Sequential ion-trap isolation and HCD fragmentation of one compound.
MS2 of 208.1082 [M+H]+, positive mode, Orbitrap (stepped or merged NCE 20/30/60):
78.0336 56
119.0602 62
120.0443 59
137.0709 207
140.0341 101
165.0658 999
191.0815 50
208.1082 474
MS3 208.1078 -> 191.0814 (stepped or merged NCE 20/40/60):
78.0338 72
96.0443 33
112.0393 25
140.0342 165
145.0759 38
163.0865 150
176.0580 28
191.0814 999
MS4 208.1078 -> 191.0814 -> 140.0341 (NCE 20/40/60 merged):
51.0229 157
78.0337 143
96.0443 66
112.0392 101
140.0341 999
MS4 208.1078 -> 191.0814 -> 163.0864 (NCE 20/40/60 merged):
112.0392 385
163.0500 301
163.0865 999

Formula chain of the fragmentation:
C10H14N3O2+ -(H3N)-> C10H11N2O2+ -(CO)-> C9H11N2O+
1. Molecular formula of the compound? C10H13N3O2
2. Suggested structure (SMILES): O=C(O)c1ccc(N2CCNCC2)nc1
